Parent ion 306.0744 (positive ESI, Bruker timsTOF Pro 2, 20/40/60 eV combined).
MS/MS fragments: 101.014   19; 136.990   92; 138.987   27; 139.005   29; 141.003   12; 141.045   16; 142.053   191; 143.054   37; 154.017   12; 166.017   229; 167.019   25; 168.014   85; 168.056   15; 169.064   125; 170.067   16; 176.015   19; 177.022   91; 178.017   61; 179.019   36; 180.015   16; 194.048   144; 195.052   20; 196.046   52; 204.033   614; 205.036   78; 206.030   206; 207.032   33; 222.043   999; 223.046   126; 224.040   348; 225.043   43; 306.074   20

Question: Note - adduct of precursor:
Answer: [M+H]+
Question: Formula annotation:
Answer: C13H12ClN5O2
Question: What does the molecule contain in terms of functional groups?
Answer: alcohol; aniline nitrogen; nitrile; pyridine; pyrrolidine; aryl chloride
Question: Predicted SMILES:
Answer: Cc1noc(C2CC(O)CN2c2ccc(Cl)c(C#N)n2)n1
